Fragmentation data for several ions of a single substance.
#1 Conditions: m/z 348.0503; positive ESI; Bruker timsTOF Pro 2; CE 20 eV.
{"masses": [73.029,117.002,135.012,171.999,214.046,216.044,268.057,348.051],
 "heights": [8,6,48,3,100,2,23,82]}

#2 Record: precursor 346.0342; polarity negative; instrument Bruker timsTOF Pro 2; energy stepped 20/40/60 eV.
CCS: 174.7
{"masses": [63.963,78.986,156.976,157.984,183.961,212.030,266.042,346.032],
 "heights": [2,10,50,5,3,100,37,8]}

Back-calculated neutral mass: 347.0430 from 348.0503 as [M+H]+; 347.0415 from 346.0342 as [M-H]-.
{"formula": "C14H18ClNO3S2", "fragments": "from the [M+H]+ precursor, 268.057 C13H15ClNOS+; 214.046 C10H13ClNS+; 135.012 C4H7O3S+; 117.002 C4H5O2S+", "smiles": "CC1CCN(C(=O)CCS(C)(=O)=O)c2cc(Cl)ccc2S1"}
